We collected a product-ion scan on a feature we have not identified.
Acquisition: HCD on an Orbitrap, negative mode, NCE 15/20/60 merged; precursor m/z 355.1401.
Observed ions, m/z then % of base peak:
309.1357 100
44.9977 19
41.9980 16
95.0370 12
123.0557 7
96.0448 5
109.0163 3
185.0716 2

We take [M+HCOO]-, so the intact neutral weighs 355.1401 - 44.9982 = 310.1419 Da.
Got 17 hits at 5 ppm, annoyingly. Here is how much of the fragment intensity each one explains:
C9H22N6O4S -1.4 ppm, 100%
C14H22ClF3N2 -1.5 ppm, 99%
C17H18N4O2 -3.5 ppm, 100%
C8H20FN8O2P -3.8 ppm, 100%
C9H20ClFN8O -4.4 ppm, 100%
Candidate C17H18N4O2 preferred (-3.5 ppm, RDBE 11); candidates such as C9H22N6O4S achieve the same coverage only with more heteroatom kinds.
With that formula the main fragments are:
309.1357 C17H17N4O2-, loss of formic acid from the adduct (CH2O2)
123.0557 C6H7N2O-, loss of C12H12N2O3
41.9980 CNO-, loss of C17H19N3O3; cyanate
Explained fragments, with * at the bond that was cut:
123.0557 *Cn1nc(C)ccc1=O
Confirmed: Cc1ccc(=O)n(CC(=O)NCCc2c[nH]c3ccccc23)n1 (C17H18N4O2).
